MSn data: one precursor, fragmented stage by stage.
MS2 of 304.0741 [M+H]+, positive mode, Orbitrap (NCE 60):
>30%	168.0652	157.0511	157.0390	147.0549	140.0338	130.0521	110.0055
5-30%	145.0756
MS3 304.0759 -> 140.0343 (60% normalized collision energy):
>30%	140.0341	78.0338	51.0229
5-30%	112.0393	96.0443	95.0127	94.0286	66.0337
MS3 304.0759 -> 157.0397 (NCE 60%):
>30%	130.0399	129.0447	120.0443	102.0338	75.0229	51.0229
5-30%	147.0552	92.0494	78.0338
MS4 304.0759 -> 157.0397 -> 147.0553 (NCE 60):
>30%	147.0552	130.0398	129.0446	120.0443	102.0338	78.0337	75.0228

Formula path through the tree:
C14H14N3O3S+ -(C5H9NO2S)-> C9H5N2O+
From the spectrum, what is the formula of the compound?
C14H13N3O3S
Best-matching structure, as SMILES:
c1cnc2ccc(C(=O)N3CC4CC3CS4(=O)=O)cc2n1
